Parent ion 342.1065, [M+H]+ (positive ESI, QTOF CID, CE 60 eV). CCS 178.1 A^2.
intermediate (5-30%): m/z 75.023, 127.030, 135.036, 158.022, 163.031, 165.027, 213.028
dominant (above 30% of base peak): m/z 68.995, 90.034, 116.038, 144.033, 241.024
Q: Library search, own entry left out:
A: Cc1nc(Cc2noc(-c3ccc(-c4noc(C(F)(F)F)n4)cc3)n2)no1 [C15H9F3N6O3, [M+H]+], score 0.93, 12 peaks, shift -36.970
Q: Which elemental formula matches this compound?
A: C15H14F3N3O3
Q: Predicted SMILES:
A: C(=O)(c1ccc(-c2noc(C(F)(F)F)n2)cc1)N1CCCC(O)C1
Q: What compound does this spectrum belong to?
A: 1-{4-[5-(trifluoromethyl)-1,2,4-oxadiazol-3-yl]benzoyl}piperidin-3-ol
